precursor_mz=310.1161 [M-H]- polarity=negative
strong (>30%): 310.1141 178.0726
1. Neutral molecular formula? C12H17N5O5
2. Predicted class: Purine nucleosides
3. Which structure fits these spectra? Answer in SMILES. CN(C)c1nc(=O)c2ncn(C3OC(CO)C(O)C3O)c2[nH]1
4. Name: N,N-Dimethylguanosine
5. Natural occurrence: Lactobacillus acidophilus
6. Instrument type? Orbitrap ID-X
7. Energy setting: NCE 20%
